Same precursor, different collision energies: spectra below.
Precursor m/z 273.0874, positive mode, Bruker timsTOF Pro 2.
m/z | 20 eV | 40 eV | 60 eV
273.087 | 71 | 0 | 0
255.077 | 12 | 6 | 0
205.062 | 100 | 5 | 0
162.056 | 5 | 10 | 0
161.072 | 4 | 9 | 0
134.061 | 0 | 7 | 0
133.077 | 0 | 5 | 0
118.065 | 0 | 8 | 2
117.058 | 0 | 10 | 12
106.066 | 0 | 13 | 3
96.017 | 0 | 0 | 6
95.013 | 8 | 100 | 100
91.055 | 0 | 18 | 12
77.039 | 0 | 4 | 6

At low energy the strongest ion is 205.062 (C10H9N2O3+), but at high energy 95.013 (C5H3O2+) outgrows it.
Question: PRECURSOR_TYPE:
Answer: [M+H]+
Question: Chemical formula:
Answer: C14H12N2O4
Question: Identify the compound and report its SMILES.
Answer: O=C(Nc1cccc(N2CCOC2=O)c1)c1ccco1
